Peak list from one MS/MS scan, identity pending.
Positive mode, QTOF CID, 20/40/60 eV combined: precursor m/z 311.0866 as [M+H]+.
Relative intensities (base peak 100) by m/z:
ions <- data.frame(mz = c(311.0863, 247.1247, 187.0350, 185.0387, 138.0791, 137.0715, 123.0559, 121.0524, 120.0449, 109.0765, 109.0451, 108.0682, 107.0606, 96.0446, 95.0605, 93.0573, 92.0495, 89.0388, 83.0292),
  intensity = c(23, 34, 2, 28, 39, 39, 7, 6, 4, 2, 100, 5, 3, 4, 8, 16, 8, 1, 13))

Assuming [M+H]+, what neutral mass results? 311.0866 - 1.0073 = 310.0793 Da.
Mass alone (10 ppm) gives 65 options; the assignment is C14H15FN2O3S, error +1.9 ppm, RDBE 8.
Fragment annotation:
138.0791 C7H10N2O+, loss of C7H6FO2S
137.0715 C7H9N2O+, loss of C7H7FO2S
121.0524 C7H7NO+, loss of C7H9FNO2S
120.0449 C7H6NO+, loss of C7H10FNO2S
109.0451 C7H6F+, loss of C7H10N2O3S; fluorobenzyl
108.0682 C6H8N2+, loss of C8H8FO3S
95.0605 C5H7N2+, loss of C9H9FO3S
93.0573 C6H7N+, loss of C8H9FNO3S
92.0495 C6H6N+, loss of C8H10FNO3S
This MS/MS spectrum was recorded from COc1ccc(C)nc1NS(=O)(=O)Cc1cccc(F)c1, which has the formula C14H15FN2O3S.
